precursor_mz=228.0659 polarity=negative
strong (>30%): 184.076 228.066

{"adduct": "[M-H]-", "candidate_formulas": "C7H12N5O2P (+1.4 ppm), C13H11NO3 (-3.1 ppm), C6H8FN7O2 (+3.6 ppm), C5H13ClFN5O2 (-4.4 ppm); 7 CHNOPSFCl formulas within 5 ppm", "formula": "C13H11NO3", "fragments": "184.076 C12H10NO-", "groups": "carboxylic acid; benzene ring; pyridine", "smiles": "Cc1cccc(-c2ccc(C(=O)O)c(=O)[nH]2)c1", "instrument": "Orbitrap ID-X", "collision_energy": "NCE 20"}
